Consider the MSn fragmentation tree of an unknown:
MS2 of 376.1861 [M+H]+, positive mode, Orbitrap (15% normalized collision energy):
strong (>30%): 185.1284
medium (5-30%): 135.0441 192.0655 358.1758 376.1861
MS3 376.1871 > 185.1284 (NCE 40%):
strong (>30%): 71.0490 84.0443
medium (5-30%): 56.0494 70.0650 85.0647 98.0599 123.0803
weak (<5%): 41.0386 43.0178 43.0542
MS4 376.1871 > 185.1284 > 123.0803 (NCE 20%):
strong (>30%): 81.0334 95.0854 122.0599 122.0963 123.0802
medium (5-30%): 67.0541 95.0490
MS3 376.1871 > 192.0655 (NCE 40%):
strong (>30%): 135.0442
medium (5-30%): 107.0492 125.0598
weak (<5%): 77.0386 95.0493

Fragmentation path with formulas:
C19H26N3O5+ -(C10H9NO3)-> C9H17N2O2+ -(CH6N2O)-> C8H11O+
C19H26N3O5+ -(C9H16N2O2)-> C10H10NO3+
1. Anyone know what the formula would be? C19H25N3O5
2. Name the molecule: 2-[(3-methoxyphenyl)formamido]-N-[6-oxo-2-(oxolan-2-yl)piperidin-3-yl]acetamide
3. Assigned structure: COc1cccc(C(=O)NCC(=O)NC2CCC(=O)NC2C2CCCO2)c1
